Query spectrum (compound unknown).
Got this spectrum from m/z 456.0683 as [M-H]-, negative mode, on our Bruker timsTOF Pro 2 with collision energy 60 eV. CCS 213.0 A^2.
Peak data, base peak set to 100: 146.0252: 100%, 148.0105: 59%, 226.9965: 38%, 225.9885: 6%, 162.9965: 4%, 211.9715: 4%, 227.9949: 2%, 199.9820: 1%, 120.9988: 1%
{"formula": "C21H19N3O5S2", "name": "2-(1,3-dioxo-2,3-dihydro-1H-isoindol-2-yl)-N-(6-methanesulfonyl-1,3-benzothiazol-2-yl)-3-methylbutanamide", "smiles": "CC(C)C(C(=O)Nc1nc2ccc(S(C)(=O)=O)cc2s1)N1C(=O)c2ccccc2C1=O"}
